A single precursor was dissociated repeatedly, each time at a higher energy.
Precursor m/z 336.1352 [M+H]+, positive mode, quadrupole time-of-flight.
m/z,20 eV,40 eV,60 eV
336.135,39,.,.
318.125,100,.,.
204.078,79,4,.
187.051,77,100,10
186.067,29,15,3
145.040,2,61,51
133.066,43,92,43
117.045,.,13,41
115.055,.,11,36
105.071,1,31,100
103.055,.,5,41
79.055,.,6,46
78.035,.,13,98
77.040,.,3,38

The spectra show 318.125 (C19H16N3O2+) as the strongest signal at low energy, with 105.071 (C8H9+) taking its place at high energy.
{"fragments": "318.125 C19H16N3O2+, 204.078 C10H10N3O2+, 187.051 C10H7N2O2+, 186.067 C10H8N3O+, 145.040 C8H5N2O+, 133.066 C9H9O+, 117.045 C7H5N2+, 115.055 C9H7+", "formula": "C19H17N3O3", "smiles": "Cc1onc(-c2ccccn2)c1C(=O)NC1c2ccccc2CC1O"}
